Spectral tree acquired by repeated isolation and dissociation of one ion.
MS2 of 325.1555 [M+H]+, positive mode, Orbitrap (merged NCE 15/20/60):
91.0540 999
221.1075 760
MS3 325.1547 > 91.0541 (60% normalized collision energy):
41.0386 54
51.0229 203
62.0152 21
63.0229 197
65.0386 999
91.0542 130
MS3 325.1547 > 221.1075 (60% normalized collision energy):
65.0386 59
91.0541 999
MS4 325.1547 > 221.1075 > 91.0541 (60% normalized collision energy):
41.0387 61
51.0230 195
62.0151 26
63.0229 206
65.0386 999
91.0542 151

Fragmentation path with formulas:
C19H21N2O3+ -(C12H14N2O3)-> C7H7+
C19H21N2O3+ -(C4H8O3)-> C15H13N2+ -(C8H6N2)-> C7H7+
formula	C19H20N2O3
class	Indazoles
smiles	CC(C)(OCc1nn(Cc2ccccc2)c2ccccc12)C(=O)O
name	Bindarit
